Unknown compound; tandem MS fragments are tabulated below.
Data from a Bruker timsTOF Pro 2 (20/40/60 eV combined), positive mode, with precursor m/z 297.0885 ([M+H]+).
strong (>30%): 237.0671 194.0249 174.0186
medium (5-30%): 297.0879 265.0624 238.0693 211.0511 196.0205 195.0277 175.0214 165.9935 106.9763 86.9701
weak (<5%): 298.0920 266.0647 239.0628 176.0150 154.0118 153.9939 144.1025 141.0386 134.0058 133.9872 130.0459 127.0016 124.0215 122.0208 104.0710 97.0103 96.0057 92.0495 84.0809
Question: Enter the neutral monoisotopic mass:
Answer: 296.0806
Question: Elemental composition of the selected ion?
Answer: C11H16F3N2O2S+
Question: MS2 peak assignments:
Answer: 265.0624 C10H12F3N2OS+, 237.0671 C9H12F3N2S+, 211.0511 C7H10F3N2S+, 194.0249 C7H7F3NS+, 174.0186 C7H6F2NS+, 165.9935 C5H3F3NS+, 154.0118 C7H5FNS+, 104.0710 C4H10NO2+
Question: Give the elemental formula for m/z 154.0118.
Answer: C7H5FNS+
Question: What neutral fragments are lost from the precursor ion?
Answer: CH4O (methanol) to 265.0624
Question: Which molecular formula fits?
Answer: C11H15F3N2O2S
Question: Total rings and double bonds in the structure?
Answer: 4
Question: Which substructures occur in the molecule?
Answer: amide, methoxy, thiazole, trifluoromethyl
Question: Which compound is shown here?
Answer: 2-methoxy-N-{1-[4-(trifluoromethyl)-1,3-thiazol-2-yl]propyl}propanamide
Question: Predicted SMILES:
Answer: CCC(NC(=O)C(C)OC)c1nc(C(F)(F)F)cs1
